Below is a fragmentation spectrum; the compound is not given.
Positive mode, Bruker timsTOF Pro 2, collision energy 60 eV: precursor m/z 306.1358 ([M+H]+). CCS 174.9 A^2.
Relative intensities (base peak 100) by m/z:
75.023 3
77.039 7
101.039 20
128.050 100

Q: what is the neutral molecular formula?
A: C17H15N5O
Q: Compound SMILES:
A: c12ccccc1nc(C(=O)Nc1nn(C(C)C)cc1C#N)cc2
